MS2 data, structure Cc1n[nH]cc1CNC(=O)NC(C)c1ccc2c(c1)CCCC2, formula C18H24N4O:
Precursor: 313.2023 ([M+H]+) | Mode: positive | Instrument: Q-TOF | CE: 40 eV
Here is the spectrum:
# High (30-100%)
83.061 / 117.070 / 159.117
# Mid (5-30%)
95.061 / 131.086
# Low (0-5%)
91.055 / 115.055 / 130.077
CCS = 179.9
